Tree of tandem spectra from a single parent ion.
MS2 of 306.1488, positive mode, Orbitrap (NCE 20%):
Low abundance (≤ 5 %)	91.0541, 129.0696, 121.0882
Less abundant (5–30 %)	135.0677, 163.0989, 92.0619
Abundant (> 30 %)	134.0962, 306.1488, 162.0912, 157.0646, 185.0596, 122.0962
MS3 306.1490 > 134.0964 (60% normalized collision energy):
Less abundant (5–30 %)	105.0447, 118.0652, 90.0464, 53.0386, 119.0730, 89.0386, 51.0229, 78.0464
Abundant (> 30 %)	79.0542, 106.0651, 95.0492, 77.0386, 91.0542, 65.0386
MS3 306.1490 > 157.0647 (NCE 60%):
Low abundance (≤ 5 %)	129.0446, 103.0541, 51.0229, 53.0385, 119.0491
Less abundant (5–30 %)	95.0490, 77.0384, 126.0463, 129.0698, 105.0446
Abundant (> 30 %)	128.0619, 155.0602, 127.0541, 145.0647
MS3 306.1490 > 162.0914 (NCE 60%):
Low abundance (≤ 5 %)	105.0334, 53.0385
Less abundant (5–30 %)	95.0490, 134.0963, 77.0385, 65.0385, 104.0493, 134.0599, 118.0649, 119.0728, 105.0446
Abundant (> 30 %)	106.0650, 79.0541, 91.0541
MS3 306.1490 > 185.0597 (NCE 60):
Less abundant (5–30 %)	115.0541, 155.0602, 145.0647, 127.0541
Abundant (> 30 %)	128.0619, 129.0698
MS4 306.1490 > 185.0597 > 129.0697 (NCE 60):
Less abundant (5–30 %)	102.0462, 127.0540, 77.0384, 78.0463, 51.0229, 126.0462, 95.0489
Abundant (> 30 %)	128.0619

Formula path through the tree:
C20H20NO2+ -(C11H8O2)-> C9H12N+
C20H20NO2+ -(C9H11NO)-> C11H9O+
C20H20NO2+ -(C10H8O)-> C10H12NO+
C20H20NO2+ -(C8H11N)-> C12H9O2+ -(C2O2)-> C10H9+
1. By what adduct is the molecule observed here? [M+H]+
2. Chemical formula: C20H19NO2
3. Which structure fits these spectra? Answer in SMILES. CCN(C(=O)COc1ccc2ccccc2c1)c1ccccc1
4. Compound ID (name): N-ethyl-2-(2-naphthyloxy)-N-phenylacetamide
